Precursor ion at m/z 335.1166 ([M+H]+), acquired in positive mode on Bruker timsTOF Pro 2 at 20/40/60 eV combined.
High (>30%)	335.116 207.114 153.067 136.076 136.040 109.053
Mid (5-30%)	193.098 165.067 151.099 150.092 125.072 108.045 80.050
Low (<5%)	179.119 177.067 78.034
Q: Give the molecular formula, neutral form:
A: C17H19ClN2O3
Q: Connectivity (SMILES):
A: CCC(CNC(=O)c1ccn(C)c(=O)c1)Oc1ccccc1Cl
Q: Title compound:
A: N-[2-(2-chlorophenoxy)butyl]-1-methyl-2-oxo-1,2-dihydropyridine-4-carboxamide
